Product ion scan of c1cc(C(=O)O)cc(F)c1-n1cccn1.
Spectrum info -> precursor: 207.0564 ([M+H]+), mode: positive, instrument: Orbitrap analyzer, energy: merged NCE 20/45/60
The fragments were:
{83.0288, 13}
{89.0382, 10}
{109.0445, 14}
{116.0491, 18}
{132.0441, 4}
{134.0398, 3}
{134.0597, 8}
{135.0475, 4}
{136.0555, 10}
{142.0523, 3}
{143.0602, 2}
{161.0508, 3}
{163.0664, 6}
{180.0454, 4}
{189.0458, 2}
{207.0562, 100}
